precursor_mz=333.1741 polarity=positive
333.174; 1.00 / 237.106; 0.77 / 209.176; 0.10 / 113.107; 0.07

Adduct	[M+H]+
Formula	C17H24N4OS
Smiles	Cc1cc(C)n(CCN2CCN(C(=O)Cc3cccs3)CC2)n1
Instrument	Orbitrap ID-X
Collision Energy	NCE 20
